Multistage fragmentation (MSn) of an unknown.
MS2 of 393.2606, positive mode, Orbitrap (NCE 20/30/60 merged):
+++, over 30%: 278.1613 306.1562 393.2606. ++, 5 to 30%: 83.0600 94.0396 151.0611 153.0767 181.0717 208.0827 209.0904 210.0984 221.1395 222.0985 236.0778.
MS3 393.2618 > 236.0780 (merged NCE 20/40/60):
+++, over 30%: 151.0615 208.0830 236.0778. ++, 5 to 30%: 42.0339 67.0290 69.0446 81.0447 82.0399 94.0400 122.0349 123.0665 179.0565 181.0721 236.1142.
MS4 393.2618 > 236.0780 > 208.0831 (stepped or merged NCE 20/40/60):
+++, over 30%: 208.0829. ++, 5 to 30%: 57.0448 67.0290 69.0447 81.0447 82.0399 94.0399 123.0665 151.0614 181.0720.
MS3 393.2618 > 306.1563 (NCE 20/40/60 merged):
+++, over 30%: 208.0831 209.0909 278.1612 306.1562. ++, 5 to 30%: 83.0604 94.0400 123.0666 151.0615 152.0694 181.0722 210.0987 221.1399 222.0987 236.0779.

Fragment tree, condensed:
C19H33N6O3+ -(C10H23N)-> C9H10N5O3+ -(CO)-> C8H10N5O2+
C19H33N6O3+ -(C5H13N)-> C14H20N5O3+
Q: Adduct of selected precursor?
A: [M+H]+
Q: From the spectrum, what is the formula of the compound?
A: C19H32N6O3
Q: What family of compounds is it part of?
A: Purines and purine derivatives
Q: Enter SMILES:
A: CC(C)CCNC(=O)Cn1c(NCCC(C)C)nc2c1c(=O)n(C)c(=O)n2C
